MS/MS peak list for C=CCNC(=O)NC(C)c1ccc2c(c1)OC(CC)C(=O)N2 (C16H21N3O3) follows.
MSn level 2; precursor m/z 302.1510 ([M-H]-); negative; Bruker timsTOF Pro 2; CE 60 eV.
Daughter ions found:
-----
116.051,7 C8H6N-
133.054,65 C8H7NO-
134.062,100 C8H8NO-
135.057,3
143.050,3 C10H7O-
144.046,58 C9H6NO-
145.040,4
150.079,9 C8H10N2O-
151.088,3 C8H11N2O-
160.041,12 C9H6NO2-
174.093,8 C11H12NO-
-----
Ion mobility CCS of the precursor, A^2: 176.3
